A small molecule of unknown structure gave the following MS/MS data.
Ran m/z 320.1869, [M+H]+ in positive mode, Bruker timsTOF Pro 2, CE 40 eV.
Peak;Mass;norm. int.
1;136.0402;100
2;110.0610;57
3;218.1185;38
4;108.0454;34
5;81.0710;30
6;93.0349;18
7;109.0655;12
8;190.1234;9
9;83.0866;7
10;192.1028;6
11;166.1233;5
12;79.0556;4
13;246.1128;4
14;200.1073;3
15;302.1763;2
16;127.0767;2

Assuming [M+H]+, what neutral mass results? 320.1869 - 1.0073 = 319.1796 Da.
Within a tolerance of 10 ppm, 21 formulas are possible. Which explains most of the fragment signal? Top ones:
C16H22FN5O -3.8 ppm, 98%
C18H25NO4 +4.0 ppm, 100%
C15H27ClFN3O -9.5 ppm, 78%
Peak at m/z 127.0767: consistent with C7H11O2+ from C18H25NO4, impossible for C16H22FN5O.
Going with C18H25NO4 here - most fragments fit it, +4.0 ppm off, RDBE 7.
Sub-formulas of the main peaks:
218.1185 C13H16NO2+, loss of C5H10O2
136.0402 C7H6NO2+, loss of C11H20O2
110.0610 C6H8NO+, loss of C12H18O3
108.0454 C6H6NO+, loss of C12H20O3
81.0710 C6H9+, loss of C12H17NO4
The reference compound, CCC(C)Oc1cccc(NC(=O)C2CCCCC2C(=O)O)c1, has the formula C18H25NO4.
